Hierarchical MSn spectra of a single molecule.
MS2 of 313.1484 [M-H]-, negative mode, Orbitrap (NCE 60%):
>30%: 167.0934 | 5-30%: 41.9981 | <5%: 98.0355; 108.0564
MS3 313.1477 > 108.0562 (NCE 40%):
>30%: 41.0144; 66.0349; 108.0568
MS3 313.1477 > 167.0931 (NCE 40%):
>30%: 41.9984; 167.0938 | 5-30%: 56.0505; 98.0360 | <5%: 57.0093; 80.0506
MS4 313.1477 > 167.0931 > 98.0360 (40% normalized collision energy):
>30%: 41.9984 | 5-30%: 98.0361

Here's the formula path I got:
C14H19F2N4O2- -(C9H13F2NO2)-> C5H6N3-
C14H19F2N4O2- -(C7H8F2O)-> C7H11N4O- -(C4H7N)-> C3H4N3O-
Which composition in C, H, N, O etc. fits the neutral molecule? C14H20F2N4O2. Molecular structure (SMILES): [nH]1[nH]c(C2CCCN(C(=O)C3CCC(F)(F)CC3)C2)nc1=O.
